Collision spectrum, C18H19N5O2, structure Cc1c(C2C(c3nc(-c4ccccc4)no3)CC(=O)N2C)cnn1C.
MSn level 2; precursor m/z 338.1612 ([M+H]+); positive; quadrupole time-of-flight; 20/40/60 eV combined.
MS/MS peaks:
+++ (above 30% of base peak): 123.0559, 133.0765 [C8H9N2+], 145.0401 [C8H5N2O+], 338.1622 [C18H20N5O2+]
++ (5-30%): 77.0393 [C6H5+], 135.0921 [C8H11N2+], 138.1032 [C7H12N3+], 161.0716 [C9H9N2O+], 192.1138 [C10H14N3O+], 220.1088, 242.0931 [C13H12N3O2+], 279.1248 [C16H15N4O+]
